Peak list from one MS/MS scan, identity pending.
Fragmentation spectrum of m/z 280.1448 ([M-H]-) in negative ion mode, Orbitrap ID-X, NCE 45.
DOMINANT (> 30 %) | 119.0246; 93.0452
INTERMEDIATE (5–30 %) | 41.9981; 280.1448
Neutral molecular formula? C17H19N3O
Structure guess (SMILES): O=C(Nc1ccncc1)N1CCC(Cc2ccccc2)C1
